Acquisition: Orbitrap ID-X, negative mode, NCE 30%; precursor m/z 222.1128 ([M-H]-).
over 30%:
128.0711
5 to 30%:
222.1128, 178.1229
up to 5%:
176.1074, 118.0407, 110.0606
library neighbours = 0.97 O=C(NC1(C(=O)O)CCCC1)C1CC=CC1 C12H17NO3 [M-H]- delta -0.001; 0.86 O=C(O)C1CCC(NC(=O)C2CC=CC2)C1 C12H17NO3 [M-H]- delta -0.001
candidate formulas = C7H18ClN5O (+0.4 ppm), C6H18N5O2P (+1.2 ppm), C10H19F2NS (-2.5 ppm), C12H17NO3 (-3.4 ppm)
formula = C12H17NO3
fragments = 178.1229 C11H16NO-; 128.0711 C6H10NO2-; 110.0606 C6H8NO-
neutral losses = CO2 (carbon dioxide) to 178.1229
groups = carboxylic acid; amide; piperidine
smiles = O=C(O)C1CCCCN1C(=O)C1CC=CC1
